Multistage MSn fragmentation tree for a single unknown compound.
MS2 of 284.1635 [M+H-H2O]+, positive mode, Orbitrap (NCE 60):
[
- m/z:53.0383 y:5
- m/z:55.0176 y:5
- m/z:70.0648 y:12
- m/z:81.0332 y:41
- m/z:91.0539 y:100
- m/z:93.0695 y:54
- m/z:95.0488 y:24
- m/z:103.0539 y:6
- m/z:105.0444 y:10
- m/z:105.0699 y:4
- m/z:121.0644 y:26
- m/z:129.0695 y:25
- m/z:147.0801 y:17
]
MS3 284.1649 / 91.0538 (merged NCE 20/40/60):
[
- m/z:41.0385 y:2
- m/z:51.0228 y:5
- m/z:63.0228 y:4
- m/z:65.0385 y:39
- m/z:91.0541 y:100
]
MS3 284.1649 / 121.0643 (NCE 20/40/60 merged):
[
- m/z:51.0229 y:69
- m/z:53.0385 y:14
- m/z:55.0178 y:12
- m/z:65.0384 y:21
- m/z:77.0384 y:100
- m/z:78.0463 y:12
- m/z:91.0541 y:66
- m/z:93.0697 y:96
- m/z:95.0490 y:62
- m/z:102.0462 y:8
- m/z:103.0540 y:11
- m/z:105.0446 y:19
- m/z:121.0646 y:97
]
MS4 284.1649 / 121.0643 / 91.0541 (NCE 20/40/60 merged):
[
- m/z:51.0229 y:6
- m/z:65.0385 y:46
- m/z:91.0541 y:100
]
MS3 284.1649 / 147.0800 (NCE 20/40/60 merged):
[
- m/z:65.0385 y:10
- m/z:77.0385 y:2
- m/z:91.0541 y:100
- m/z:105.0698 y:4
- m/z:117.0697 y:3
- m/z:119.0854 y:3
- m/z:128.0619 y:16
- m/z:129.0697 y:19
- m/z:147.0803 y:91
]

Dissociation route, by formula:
C18H22NO2+, minus C11H15NO2 gives C7H7+
C18H22NO2+, minus C10H13NO gives C8H9O+, minus CH2O gives C7H7+
C18H22NO2+, minus C8H11NO gives C10H11O+
1. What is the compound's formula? C18H23NO3
2. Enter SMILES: CC(O)(CNC(=O)CCCc1ccccc1)Cc1ccco1
